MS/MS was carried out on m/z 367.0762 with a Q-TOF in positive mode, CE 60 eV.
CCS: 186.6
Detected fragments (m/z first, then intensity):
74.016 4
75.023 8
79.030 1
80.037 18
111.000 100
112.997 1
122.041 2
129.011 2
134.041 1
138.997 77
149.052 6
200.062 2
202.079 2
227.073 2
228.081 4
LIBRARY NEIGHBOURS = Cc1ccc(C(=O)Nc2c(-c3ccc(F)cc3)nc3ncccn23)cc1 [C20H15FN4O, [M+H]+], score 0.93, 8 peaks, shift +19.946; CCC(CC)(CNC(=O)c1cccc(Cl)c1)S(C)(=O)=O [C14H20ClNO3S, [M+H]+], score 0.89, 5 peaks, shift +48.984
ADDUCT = [M+H]+
CANDIDATE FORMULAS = C10H14F4N2O8 (+0.8 ppm), C9H21ClFN4O4PS (-1.2 ppm), C19H12ClFN4O (+1.5 ppm), C11H18F4N2O3S2 (-1.6 ppm); 159 CHNOPSFCl formulas within 10 ppm
FORMULA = C19H12ClFN4O
FRAGMENTS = 111.000 C6H4Cl+; 75.023 C6H3+
SMILES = O=C(Nc1c(-c2ccc(F)cc2)nc2ncccn12)c1ccc(Cl)cc1
